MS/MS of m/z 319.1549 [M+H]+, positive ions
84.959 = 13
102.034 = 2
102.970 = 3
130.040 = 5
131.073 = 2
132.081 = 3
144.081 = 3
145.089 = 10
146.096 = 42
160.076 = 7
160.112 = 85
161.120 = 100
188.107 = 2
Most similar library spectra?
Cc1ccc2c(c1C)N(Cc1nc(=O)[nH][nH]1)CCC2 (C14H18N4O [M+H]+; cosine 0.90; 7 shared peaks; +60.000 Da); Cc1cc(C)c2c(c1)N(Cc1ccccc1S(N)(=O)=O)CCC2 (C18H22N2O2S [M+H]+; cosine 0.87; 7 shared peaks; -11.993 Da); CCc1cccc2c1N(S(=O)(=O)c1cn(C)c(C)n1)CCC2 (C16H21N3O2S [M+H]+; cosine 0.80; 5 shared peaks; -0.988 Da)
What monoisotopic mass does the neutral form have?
318.1481
Formula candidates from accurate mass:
C19H18N4O (-1.4 ppm), C14H18F4N4 (+2.7 ppm), C16H19FN4O2 (-5.0 ppm); 21 CHNOPSFCl formulas within 5 ppm
Formula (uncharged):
C19H18N4O
Product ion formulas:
161.120 C11H15N+; 160.112 C11H14N+; 160.076 C10H10NO+; 146.096 C10H12N+; 145.089 C10H11N+
SMILES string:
Cc1cc(C)c2c(c1)CCCN2C(=O)c1nnc2ccccc2n1
Instrument:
Orbitrap ID-X
Which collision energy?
NCE 60
